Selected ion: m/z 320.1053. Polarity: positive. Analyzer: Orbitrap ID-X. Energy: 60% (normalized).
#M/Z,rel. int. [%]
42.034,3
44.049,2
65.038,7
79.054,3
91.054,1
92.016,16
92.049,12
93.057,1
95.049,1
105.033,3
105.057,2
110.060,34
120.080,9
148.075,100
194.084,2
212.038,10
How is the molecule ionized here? [M+H]+. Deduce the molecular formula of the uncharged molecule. C15H17N3O3S. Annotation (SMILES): CN(C)S(=O)(=O)c1ccc(C(=O)NCc2ccccn2)cc1. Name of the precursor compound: 4-(dimethylsulfamoyl)-N-(pyridin-2-ylmethyl)benzamide.
